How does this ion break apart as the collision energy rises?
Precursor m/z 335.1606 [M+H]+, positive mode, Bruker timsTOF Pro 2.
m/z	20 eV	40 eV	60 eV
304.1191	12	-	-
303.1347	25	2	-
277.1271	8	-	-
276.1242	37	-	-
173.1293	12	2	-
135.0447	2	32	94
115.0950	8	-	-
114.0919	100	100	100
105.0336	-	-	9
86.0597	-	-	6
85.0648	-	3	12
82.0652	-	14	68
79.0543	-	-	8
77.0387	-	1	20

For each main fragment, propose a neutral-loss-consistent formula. 304.1191 C16H18NO5+; 303.1347 C16H19N2O4+; 276.1242 C15H18NO4+; 173.1293 C8H17N2O2+; 135.0447 C8H7O2+; 114.0919 C6H12NO+; 85.0648 C5H9O+; 82.0652 C5H8N+
Assigned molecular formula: C17H22N2O5
Which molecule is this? 1-[2-(1,3-dioxaindan-5-yl)acetyl]-2-(methoxymethyl)-N-methylpyrrolidine-2-carboxamide
Proposed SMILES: CNC(=O)C1(COC)CCCN1C(=O)Cc1ccc2c(c1)OCO2
